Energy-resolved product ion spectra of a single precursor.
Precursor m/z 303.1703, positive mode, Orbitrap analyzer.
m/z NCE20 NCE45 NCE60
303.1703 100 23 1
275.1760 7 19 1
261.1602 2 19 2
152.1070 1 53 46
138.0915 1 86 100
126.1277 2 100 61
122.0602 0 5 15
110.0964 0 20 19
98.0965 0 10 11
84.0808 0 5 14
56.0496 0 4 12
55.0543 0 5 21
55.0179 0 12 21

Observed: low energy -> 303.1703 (C17H23N2O3+) base peak; high energy -> 138.0915 (C8H12NO+) base peak.
In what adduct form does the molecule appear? [M+H]+. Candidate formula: C17H22N2O3. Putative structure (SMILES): O(C)c1ccc(N2C(=O)CC(N3CCC(C)CC3)C2=O)cc1. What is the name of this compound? 1-(4-Methoxyphenyl)-3-(4-methyl-1-piperidinyl)-2,5-pyrrolidinedione.
